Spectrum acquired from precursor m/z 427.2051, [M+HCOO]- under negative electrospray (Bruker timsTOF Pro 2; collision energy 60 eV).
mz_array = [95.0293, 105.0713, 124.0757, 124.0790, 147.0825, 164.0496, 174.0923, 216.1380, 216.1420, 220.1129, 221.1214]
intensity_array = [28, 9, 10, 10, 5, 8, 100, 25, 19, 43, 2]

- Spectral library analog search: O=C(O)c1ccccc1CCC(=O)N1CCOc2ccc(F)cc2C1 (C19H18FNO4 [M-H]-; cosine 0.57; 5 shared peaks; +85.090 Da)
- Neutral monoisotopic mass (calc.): 382.2057
- Give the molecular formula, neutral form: C23H27FN2O2
- Label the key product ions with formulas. 216.1380 C14H18NO-, 174.0923 C11H12NO-, 95.0293 C6H4F-
- Number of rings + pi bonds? 11
- SMILES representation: O=C(c1cc(C)cc(C)c1)N1CCCC(C(=O)NC(C)c2cccc(F)c2)C1
